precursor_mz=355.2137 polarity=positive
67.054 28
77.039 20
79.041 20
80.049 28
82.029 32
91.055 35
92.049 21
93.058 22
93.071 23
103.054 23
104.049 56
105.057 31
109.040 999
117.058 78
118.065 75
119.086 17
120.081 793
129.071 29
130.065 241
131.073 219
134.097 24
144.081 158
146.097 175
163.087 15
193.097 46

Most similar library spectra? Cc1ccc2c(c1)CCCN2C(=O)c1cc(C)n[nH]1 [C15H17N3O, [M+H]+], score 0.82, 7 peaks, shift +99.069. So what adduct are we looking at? [M+H]+. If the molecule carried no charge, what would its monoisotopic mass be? 354.2056. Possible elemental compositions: C13H26N10S (+0.5 ppm), C20H26N4O2 (+2.4 ppm), C10H24F2N10O2 (+3.5 ppm), C20H34OS2 (+3.7 ppm), C17H36ClO3P (-7.4 ppm); 38 CHNOPSFCl formulas within 10 ppm. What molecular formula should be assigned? C20H26N4O2. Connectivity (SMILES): Cc1c(C(=O)N2CCCC(c3ccncc3)C2)cnn1C1CCOCC1. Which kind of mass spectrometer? Bruker timsTOF Pro 2. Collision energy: 60 eV. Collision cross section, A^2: 198.3.
